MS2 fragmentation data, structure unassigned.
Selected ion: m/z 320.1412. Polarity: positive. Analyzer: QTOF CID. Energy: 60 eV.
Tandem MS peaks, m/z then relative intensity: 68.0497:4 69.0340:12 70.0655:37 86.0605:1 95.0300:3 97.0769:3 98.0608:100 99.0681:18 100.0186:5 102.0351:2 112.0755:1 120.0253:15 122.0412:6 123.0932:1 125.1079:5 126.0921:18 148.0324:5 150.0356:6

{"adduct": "[M+H]+", "neutral_mass": "319.1332", "precursor_ion": "C16H19FN3O3+", "formula": "C16H18FN3O3", "smiles": "N#Cc1ccc(OCC(=O)NCCCN2CCCC2=O)cc1F"}
